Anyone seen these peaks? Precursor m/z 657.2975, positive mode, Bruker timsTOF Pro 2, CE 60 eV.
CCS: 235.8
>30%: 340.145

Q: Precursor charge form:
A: [2M+Na]+
Q: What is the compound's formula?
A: C17H20FN3O2
Q: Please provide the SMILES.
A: C1CCC(C2CCCN2C(=O)NCc2cc(C#N)ccc2F)O1
